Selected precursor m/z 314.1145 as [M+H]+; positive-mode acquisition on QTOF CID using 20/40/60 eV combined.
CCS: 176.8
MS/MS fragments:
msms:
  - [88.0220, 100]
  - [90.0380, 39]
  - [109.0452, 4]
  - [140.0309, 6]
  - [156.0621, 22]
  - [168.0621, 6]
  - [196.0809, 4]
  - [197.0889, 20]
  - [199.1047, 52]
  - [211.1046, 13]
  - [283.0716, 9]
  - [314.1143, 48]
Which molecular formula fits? C14H17F2N3OS. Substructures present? amide, secondary amine, aniline nitrogen, thioether, benzene ring, piperazine, aryl fluoride. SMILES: c1(F)ccc(F)c(N2CCN(C(=O)C3CSCN3)CC2)c1.
